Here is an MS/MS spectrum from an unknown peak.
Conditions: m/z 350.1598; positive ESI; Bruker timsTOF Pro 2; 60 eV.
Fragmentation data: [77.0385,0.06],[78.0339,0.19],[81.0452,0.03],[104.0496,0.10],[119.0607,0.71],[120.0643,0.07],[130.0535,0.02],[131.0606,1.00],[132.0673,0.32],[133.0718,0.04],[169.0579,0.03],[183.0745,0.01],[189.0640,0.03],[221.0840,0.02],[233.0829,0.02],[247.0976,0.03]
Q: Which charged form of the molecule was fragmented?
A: [M+H]+
Q: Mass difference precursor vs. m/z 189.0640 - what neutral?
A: C9H11N3
Q: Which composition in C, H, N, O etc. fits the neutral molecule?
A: C17H18F3N5
Q: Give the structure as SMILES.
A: FC(F)(F)c1cn2c(n1)CCC(CNCc1cccc3nccn13)C2
